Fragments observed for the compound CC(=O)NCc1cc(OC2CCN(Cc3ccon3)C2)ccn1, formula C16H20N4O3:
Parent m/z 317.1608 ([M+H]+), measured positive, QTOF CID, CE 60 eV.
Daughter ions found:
above 30% of base peak:
82.0657 [C5H8N+],94.0655 [C6H8N+],108.0446 [C6H6NO+]
5-30%:
68.0502 [C4H6N+],80.0502 [C5H6N+],82.0293 [C4H4NO+],125.0709 [C6H9N2O+],151.0870 [C8H11N2O+]
CCS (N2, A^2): 170.1
